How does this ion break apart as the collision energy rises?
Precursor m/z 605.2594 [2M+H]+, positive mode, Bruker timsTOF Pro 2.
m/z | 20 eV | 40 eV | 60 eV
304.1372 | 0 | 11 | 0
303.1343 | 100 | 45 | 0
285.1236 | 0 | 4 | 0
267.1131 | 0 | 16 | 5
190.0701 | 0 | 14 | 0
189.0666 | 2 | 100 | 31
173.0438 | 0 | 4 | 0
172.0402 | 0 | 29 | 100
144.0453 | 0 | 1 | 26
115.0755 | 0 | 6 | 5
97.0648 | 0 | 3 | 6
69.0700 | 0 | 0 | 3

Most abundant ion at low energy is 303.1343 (C16H19N2O4+); at high energy it is 172.0402 (C10H6NO2+).
Which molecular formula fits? C16H18N2O4
Putative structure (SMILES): CC(C)(CCC(=O)O)NC(=O)c1cc2ccccc2c(=O)[nH]1
Proper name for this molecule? 4-methyl-4-[(1-oxo-1,2-dihydroisoquinolin-3-yl)formamido]pentanoic acid
